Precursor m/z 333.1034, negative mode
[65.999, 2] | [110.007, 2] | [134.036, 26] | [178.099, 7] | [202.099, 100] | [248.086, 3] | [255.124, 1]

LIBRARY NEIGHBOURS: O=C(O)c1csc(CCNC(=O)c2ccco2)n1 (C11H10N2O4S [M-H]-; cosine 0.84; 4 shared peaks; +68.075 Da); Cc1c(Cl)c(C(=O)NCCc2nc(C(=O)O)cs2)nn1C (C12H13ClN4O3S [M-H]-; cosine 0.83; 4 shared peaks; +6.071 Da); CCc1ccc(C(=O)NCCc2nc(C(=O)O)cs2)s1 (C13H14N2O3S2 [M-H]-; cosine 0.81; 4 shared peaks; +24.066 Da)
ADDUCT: [M-H]-
CANDIDATE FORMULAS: C10H22O12 (-1.3 ppm), C17H19ClF4 (-1.4 ppm), C15H18N4O3S (+2.1 ppm), C12H22ClF3N2OS (+4.0 ppm), C11H18N4O8 (-5.3 ppm); 78 CHNOPSFCl formulas within 10 ppm
FORMULA: C15H18N4O3S
PRECURSOR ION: C15H17N4O3S-
FRAGMENTS: 178.099 C9H12N3O-, 134.036 C6H4N3O-
GROUPS: carboxylic acid, amide, pyrazole, thiazole
SMILES: O=C(O)c1csc(CCNC(=O)c2ccnn2C2CCCC2)n1
NAME: 2-{2-[(1-cyclopentyl-1H-pyrazol-5-yl)formamido]ethyl}-1,3-thiazole-4-carboxylic acid
INSTRUMENT: Bruker timsTOF Pro 2
COLLISION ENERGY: 40 eV
CCS: 182.5
